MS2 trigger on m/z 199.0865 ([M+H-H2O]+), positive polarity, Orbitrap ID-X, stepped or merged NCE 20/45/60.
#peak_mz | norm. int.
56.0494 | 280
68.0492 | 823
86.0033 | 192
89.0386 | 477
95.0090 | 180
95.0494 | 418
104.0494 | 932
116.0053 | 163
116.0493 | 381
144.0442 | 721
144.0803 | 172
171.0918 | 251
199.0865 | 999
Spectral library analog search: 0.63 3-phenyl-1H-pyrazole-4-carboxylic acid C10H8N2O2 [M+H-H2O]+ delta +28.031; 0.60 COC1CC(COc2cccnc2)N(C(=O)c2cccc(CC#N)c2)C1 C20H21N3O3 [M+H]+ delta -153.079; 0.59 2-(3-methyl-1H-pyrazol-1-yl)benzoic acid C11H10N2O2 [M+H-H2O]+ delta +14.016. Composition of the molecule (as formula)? C12H12N2O2. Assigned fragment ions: 171.0918 C11H11N2+. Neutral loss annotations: CO (carbon monoxide) to 171.0918. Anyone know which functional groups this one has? carboxylic acid; benzene ring; imidazole. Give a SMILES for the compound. CCc1[nH]c(-c2ccccc2)nc1C(=O)O. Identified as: 5-ethyl-2-phenyl-1H-imidazole-4-carboxylic acid.
